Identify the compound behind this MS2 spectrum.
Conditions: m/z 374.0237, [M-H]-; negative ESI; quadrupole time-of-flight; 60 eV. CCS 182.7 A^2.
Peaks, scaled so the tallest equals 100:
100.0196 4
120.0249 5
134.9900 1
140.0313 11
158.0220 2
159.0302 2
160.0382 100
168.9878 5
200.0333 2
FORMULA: C16H13ClF3NO2S
SMILES: FC(F)(F)c1ccc(NC(=O)CS(=O)Cc2ccc(Cl)cc2)cc1
